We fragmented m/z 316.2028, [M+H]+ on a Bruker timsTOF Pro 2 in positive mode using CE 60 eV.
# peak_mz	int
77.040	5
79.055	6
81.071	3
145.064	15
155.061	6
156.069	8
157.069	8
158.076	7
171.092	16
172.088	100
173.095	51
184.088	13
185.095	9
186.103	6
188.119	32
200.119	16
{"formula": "C18H25N3O2", "smiles": "CC(C)c1ccc2ncnc(NCC3(CO)CCOCC3)c2c1"}
